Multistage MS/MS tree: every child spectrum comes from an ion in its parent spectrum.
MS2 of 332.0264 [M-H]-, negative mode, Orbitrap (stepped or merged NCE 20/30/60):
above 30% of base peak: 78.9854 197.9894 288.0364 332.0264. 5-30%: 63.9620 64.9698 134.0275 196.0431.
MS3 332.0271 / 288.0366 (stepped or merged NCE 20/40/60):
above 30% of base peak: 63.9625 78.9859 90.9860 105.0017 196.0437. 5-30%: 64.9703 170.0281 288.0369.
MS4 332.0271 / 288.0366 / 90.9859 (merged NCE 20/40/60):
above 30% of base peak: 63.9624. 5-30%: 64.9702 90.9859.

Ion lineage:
C12H14NO6S2-, minus CO2 gives C11H14NO4S2-, minus C9H11NO2S gives C2H3O2S-
formula	C12H15NO6S2
smiles	Cc1cc(C(=O)O)ccc1S(=O)(=O)N1CCS(=O)(=O)CC1
name	4-[(1,1-dioxo-1lambda6-thiomorpholin-4-yl)sulfonyl]-3-methylbenzoic acid
